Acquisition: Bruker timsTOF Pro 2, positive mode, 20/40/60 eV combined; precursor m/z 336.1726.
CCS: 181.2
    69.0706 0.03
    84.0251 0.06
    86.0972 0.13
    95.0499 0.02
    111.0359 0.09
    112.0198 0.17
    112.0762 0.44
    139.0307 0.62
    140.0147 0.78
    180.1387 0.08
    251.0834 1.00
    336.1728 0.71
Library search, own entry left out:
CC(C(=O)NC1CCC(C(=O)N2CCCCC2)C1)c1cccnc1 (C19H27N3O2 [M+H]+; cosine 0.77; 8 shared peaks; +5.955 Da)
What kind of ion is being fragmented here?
[M+H]+
Candidate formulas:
C18H26NO3P (+0.9 ppm), C9H24ClF2N7O2 (+1.5 ppm), C17H22FN3O3 (+2.4 ppm), C15H19F2N7 (-5.0 ppm), C17H25ClF3N (+7.6 ppm); 37 CHNOPSFCl formulas within 10 ppm
Formula:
C17H22FN3O3
Observed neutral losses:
C5H11N (piperidine) to 251.0834
Which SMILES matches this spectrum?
O=C(NC1CCC(C(=O)N2CCCCC2)C1)c1cc(F)cnc1O
